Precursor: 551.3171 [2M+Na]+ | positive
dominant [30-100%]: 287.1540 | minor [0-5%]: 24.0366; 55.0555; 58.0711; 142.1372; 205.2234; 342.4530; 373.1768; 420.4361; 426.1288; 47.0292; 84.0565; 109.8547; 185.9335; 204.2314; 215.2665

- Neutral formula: C15H21FN2O
- Structural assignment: Cc1ccc(CNC(=O)N2CCCCC2C)cc1F
- Instrument: Bruker timsTOF Pro 2
- Energy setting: stepped 20/40/60 eV
- Collision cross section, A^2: 284.4
